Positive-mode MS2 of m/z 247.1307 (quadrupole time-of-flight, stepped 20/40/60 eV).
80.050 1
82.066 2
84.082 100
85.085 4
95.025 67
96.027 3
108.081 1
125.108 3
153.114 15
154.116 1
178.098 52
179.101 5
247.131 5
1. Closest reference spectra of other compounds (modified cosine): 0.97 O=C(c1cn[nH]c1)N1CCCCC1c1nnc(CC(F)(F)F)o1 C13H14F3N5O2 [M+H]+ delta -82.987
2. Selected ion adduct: [M+H]+
3. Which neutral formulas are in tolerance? C11H14N6O (+2.1 ppm), C16H16F2 (+5.8 ppm), C10H18N2O5 (+7.5 ppm), C13H20F2S (-7.9 ppm); 12 CHNOPSFCl formulas within 10 ppm
4. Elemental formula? C11H14N6O
5. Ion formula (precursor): C11H15N6O+
6. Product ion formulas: 178.098 C9H12N3O+, 153.114 C7H13N4+, 95.025 C4H3N2O+, 84.082 C5H10N+
7. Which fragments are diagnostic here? 84.082 = tetrahydropyridinium (piperidine type)
8. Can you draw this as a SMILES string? O=C(c1cn[nH]c1)N1CCCC(n2ccnn2)C1
